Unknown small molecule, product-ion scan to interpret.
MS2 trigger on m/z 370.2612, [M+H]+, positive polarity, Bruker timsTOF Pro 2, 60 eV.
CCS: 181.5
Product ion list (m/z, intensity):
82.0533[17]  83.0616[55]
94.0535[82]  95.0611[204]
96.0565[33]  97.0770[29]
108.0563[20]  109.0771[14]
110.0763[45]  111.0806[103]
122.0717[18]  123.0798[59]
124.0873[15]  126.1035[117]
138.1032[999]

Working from [M+H]+: M = 370.2612 - 1.0073 = 369.2539 Da.
Entry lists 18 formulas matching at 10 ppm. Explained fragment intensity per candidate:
C18H32FN5O2 -0.2 ppm, 98%
C21H31N5O +2.9 ppm, 98%
C18H35N5OS -6.3 ppm, 100%
Tied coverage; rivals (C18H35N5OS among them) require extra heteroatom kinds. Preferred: C21H31N5O, +2.9 ppm, RDBE 9.
Taking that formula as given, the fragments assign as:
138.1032 C7H12N3+, loss of C14H20N2O
126.1035 C6H12N3+, loss of C15H20N2O
123.0798 C8H11O+, loss of C13H21N5
111.0806 C7H11O+, loss of C14H21N5
95.0611 C5H7N2+, loss of C16H25N3O
94.0535 C5H6N2+, loss of C16H26N3O
83.0616 C4H7N2+, loss of C17H25N3O
Parts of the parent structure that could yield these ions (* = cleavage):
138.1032 *Cc1cnc(N(C)C)n1C
126.1035 *c1cnc(N(C)C)n1C
95.0611 *Cc1cnc(*)n1C
94.0535 *Cc1cnc(*)n1C
Correct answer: CN(C)c1ncc(CNC2CCN(C(=O)CCc3ccccc3)CC2)n1C with formula C21H31N5O
